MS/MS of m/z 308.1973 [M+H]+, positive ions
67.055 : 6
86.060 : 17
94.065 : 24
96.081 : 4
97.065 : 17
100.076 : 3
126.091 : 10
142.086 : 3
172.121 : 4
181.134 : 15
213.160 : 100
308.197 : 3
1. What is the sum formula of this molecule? C16H25N3O3
2. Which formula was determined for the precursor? C16H26N3O3+
3. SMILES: O=C(CN1CC(OC)CC1COc1cccnc1)NCCC
4. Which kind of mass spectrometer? Bruker timsTOF Pro 2
5. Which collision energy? stepped 20/40/60 eV
6. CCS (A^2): 170.8
